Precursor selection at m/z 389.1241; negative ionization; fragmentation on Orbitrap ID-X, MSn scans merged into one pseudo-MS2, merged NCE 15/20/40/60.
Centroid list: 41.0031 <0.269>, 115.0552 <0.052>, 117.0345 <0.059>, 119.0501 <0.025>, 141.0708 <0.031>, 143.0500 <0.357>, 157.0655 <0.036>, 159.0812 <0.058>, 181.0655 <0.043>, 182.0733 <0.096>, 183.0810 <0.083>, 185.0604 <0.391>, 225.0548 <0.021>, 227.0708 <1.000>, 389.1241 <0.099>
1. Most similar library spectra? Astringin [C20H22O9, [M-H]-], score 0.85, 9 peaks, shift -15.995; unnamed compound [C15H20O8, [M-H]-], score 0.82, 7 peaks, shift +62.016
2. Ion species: [M-H]-
3. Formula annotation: C20H22O8
4. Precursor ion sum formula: C20H21O8-
5. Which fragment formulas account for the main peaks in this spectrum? 227.0708 C14H11O3-, 183.0810 C13H11O-, 182.0733 C13H10O-, 181.0655 C13H9O-, 143.0500 C10H7O-, 117.0345 C8H5O-, 41.0031 C2HO-
6. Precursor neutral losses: C6H10O5 (an anhydrohexose) to 227.0708
7. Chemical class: Stilbenes / Stilbene glycosides
8. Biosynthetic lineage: Shikimates and Phenylpropanoids > Stilbenoids
9. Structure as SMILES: OCC1OC(Oc2cc(O)cc(C=Cc3ccc(O)cc3)c2)C(O)C(O)C1O
10. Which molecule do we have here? Resveratrol 3-Glucoside
11. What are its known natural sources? Vitis vinifera, Picea sitchensis, Picea obovata, Picea koraiensis and 44 more
